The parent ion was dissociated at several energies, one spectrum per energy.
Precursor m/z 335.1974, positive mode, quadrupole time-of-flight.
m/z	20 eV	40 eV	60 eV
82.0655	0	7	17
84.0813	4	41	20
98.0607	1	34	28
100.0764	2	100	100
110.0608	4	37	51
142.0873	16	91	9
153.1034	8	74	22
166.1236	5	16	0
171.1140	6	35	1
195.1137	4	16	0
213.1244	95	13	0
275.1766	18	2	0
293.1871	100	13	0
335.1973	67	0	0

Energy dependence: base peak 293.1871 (C16H25N2O3+) at low CE -> 100.0764 (C5H10NO+) at high CE.
What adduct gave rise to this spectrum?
[M+H]+
Give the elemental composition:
C18H26N2O4
Please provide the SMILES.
CC(=O)N1CCCC(O)(C(=O)NCCOc2cc(C)cc(C)c2)C1
Compound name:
1-acetyl-N-[2-(3,5-dimethylphenoxy)ethyl]-3-hydroxypiperidine-3-carboxamide
